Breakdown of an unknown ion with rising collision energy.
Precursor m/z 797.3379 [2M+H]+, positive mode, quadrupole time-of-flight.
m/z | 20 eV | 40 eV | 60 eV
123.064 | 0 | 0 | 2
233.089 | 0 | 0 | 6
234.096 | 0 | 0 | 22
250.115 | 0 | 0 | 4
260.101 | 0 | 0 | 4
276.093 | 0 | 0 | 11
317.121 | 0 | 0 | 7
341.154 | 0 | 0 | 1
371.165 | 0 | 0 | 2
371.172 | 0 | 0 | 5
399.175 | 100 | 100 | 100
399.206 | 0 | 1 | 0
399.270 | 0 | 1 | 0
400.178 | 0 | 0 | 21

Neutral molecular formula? C20H20F2N6O. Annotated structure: O=C(NC1CCc2nc(-c3ccc(F)cc3F)cn2C1)c1cn(C2CCC2)nn1.
